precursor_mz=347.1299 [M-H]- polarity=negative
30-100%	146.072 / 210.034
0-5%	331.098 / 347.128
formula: C15H20N6O2S
fragments: 210.034 C8H8N3O2S-; 146.072 C8H8N3-
name: N-(3-tert-butyl-1H-pyrazol-5-yl)-1,3-dimethyl-1H-pyrazolo[3,4-b]pyridine-5-sulfonamide
smiles: Cc1nn(C)c2ncc(S(=O)(=O)Nc3cc(C(C)(C)C)n[nH]3)cc12
instrument: Bruker timsTOF Pro 2
collision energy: 40 eV
ccs: 251.8
